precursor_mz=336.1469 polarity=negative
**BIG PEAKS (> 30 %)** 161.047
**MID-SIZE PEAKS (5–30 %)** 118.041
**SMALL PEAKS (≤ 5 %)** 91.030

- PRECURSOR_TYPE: [M-H]-
- What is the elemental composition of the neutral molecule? C18H19N5O2
- Write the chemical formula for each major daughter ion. 161.047 C7H5N4O-; 118.041 C6H4N3-
- Best-matching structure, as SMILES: C(C)c1ccc(CC)cc1NC(=O)c1ccnc2c(C(N)=O)cnn12
- MS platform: Bruker timsTOF Pro 2
- CE: 20/40/60 eV combined
- Collision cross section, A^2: 187.4
